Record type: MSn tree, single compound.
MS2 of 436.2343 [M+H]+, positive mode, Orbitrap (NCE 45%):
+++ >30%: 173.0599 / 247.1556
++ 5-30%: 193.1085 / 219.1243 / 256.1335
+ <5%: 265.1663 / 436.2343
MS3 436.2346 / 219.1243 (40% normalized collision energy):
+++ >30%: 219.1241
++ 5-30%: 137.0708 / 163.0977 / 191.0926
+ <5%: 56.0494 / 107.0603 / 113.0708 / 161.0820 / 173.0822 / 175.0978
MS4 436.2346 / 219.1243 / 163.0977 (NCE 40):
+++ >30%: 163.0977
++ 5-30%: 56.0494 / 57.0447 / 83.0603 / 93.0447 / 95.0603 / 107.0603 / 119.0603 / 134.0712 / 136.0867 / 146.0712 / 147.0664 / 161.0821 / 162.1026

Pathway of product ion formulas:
C24H30N5O3+, minus C13H15NO2 gives C11H15N4O+, minus C3H4O gives C8H11N4+
1. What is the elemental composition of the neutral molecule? C24H29N5O3
2. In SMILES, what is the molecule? CCc1ccc2occ(C(=O)NC3CCCN(c4cc(N5CCOCC5)ncn4)C3)c2c1
